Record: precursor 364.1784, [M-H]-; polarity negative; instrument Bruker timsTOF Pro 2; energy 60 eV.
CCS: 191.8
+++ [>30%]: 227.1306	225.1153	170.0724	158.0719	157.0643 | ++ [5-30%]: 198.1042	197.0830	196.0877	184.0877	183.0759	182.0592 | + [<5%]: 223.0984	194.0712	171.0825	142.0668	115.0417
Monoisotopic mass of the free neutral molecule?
365.1852
What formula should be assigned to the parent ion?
C20H22N5O2-
Exercise: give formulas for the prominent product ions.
227.1306 C13H15N4-; 225.1153 C13H13N4-; 196.0877 C12H10N3-; 170.0724 C10H8N3-; 158.0719 C9H8N3-
Any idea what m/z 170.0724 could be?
C10H8N3-
Seeing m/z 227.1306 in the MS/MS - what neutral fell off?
C7H7NO2
Which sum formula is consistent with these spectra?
C20H23N5O2
Calc. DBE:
12
What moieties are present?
amide, benzene ring, piperidine
Inferred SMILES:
CCc1onc(C)c1C(=O)N1CCCC(c2n[nH]c(-c3ccccc3)n2)C1
